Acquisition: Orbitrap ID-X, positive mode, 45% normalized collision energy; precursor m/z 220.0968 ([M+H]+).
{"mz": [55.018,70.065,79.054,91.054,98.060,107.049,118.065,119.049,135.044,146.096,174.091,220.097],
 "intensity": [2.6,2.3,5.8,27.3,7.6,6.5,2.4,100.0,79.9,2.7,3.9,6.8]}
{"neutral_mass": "219.0895", "neutral_losses": "CH2O2 (formic acid (or H2O + CO)) to 174.091", "diagnostic_ions": "91.054 = benzyl/tropylium; 70.065 = pyrrolinium (proline/pyrrolidine immonium)", "formula": "C12H13NO3", "smiles": "O=C(O)c1cccc(CN2CCCC2=O)c1"}
